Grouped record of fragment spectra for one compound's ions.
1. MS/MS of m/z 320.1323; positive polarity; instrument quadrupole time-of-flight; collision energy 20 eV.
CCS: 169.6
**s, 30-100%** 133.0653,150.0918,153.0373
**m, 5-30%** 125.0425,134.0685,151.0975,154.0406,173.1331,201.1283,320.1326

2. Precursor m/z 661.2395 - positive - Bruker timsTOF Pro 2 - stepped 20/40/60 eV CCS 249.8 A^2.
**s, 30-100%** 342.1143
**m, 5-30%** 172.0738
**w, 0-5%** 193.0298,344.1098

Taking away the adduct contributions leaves 319.1250 from 320.1323 as [M+H]+; 319.1251 from 661.2395 as [2M+Na]+.
formula	C17H21NO3S
fragments	from the [2M+Na]+ precursor, 342.1143 C17H21NNaO3S+; 172.0738 C9H11NNaO+
smiles	C#CCNC(=O)C1(S(=O)(=O)c2cc(C)ccc2C)CCCC1
